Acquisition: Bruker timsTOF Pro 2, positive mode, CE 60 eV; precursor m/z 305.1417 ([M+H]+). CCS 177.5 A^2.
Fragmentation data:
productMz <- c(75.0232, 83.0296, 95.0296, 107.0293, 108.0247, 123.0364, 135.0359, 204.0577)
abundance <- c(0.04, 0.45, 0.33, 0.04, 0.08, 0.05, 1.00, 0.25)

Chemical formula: C15H17FN4O2. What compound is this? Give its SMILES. Cc1nc(C(=O)NC2CCOCC2)nn1-c1ccc(F)cc1.
